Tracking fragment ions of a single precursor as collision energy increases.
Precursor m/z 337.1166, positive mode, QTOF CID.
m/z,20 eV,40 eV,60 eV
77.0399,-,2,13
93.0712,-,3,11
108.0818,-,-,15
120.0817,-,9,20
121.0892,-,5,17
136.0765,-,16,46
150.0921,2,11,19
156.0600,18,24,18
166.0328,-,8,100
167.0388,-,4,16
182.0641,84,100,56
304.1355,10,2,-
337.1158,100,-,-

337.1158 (C15H21N4OS2+) rules the low-energy spectrum, and 166.0328 (C8H8NOS+) rules the high-energy one.
{"adduct": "[M+H]+", "fragments": "182.0641 C9H12NOS+; 166.0328 C8H8NOS+; 156.0600 C6H10N3S+; 150.0921 C9H12NO+; 136.0765 C8H10NO+; 121.0892 C8H11N+; 120.0817 C8H10N+; 108.0818 C7H10N+", "formula": "C15H20N4OS2", "smiles": "COc1c(C)cnc(CSc2nnc(N3CCCC3)s2)c1C", "name": "4-methoxy-3,5-dimethyl-2-({[5-(pyrrolidin-1-yl)-1,3,4-thiadiazol-2-yl]sulfanyl}methyl)pyridine"}
